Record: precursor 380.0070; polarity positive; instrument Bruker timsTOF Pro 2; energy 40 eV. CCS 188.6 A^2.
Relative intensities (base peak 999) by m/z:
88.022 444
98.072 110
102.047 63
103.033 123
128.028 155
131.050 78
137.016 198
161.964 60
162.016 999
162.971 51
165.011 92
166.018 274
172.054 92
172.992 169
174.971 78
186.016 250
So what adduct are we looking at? [M+H]+. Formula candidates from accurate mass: C11H11ClF4NO5P (-0.6 ppm), C11H12Cl2N5O4P (-1.8 ppm), C13H15Cl2N3O2S2 (+3.8 ppm), C13H12Cl2FN3O3S (+9.7 ppm); 165 CHNOPSFCl formulas within 10 ppm. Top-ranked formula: C13H15Cl2N3O2S2. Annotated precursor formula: C13H16Cl2N3O2S2+. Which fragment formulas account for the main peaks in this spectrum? 186.016 C6H8N3S2+; 162.016 C4H8N3S2+; 137.016 C8H6Cl+. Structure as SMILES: CCNc1nnc(SCC(O)COc2cc(Cl)ccc2Cl)s1. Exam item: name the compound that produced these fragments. 1-(2,5-dichlorophenoxy)-3-{[5-(ethylamino)-1,3,4-thiadiazol-2-yl]sulfanyl}propan-2-ol.
